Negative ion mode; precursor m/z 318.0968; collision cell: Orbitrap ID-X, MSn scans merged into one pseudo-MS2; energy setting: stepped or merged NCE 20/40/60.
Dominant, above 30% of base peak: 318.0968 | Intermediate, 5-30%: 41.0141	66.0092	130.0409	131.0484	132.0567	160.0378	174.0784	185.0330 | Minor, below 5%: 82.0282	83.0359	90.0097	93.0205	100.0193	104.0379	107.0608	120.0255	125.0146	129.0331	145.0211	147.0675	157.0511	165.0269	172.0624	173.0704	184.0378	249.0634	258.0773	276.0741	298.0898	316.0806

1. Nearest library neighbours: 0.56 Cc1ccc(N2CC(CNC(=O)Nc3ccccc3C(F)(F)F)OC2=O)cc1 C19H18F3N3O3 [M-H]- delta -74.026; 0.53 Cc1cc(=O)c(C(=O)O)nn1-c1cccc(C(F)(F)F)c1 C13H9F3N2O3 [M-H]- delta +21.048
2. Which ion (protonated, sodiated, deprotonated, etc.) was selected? [M-H]-
3. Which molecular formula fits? C15H12F3N5
4. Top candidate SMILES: FC(F)(F)c1cccc(Nc2c3c(nc4ncnn24)CCC3)c1
